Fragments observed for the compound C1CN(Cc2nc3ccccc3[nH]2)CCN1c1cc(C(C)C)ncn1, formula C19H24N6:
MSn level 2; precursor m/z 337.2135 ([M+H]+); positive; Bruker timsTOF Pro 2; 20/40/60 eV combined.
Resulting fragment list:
(131.0607 36) | (148.0879 10) | (149.0949 12) | (150.1022 9) | (164.1186 56) | (175.1099 8) | (190.1344 37) | (207.1609 26) | (219.1608 21) | (337.2144 100)
Collision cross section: 190.7
